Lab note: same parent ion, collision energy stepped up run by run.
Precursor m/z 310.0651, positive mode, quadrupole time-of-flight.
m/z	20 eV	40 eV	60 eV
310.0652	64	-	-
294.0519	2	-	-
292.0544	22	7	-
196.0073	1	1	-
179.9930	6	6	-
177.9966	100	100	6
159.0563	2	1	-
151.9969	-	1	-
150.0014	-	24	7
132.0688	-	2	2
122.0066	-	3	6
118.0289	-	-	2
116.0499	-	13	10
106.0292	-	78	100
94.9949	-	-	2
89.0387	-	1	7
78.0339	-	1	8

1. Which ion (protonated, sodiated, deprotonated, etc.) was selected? [M+H]+
2. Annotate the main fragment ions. 292.0544 C16H10N3OS+; 177.9966 C8H4NO2S+; 150.0014 C7H4NOS+; 116.0499 C8H6N+
3. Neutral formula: C16H11N3O2S
4. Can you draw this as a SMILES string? O=C(Nc1cccc2[nH]ccc12)c1csc(-c2ccco2)n1
